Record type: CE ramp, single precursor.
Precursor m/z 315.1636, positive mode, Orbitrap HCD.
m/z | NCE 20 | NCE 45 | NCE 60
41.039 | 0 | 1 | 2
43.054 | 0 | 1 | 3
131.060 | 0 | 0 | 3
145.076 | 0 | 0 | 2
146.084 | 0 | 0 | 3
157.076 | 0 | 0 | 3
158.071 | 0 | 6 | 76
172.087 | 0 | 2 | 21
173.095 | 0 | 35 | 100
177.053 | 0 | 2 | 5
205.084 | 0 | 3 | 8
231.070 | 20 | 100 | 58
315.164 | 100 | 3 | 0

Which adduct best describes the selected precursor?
[M+H]+
Label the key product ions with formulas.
231.070 C11H11N4S+
Assigned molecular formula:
C17H22N4S
Top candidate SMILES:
CCCCCCSc1nnc2c(n1)[nH]c1ccc(CC)cc12
